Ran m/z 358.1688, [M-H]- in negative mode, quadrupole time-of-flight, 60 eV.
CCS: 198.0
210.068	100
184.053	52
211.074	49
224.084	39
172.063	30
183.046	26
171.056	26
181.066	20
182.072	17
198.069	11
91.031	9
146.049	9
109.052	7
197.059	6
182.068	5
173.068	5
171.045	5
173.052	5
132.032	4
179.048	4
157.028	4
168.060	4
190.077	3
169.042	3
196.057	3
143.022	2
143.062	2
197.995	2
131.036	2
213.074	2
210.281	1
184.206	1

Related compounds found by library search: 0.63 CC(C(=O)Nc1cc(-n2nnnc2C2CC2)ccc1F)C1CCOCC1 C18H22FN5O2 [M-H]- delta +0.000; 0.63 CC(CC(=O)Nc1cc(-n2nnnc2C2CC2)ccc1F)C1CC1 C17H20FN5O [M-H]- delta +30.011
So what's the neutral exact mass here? 359.1758
Possible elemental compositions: C18H22FN5O2 (+0.9 ppm), C15H26ClF4N3 (+2.6 ppm), C17H27ClFN3O2 (-4.2 ppm); 51 CHNOPSFCl formulas within 10 ppm
What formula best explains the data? C18H22FN5O2
Fragment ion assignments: 172.063 C8H6N5-; 109.052 C4H5N4-
Assigned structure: O=C(CCC1CCCOC1)Nc1cc(-n2nnnc2C2CC2)ccc1F
